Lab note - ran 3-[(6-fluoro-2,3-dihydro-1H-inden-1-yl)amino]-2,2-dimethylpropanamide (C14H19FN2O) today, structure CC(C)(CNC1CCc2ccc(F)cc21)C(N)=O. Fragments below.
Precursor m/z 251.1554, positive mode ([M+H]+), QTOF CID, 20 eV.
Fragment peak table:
[
135.061 ... 1000
100.077 ... 535
117.103 ... 329
251.156 ... 36
115.056 ... 22
]
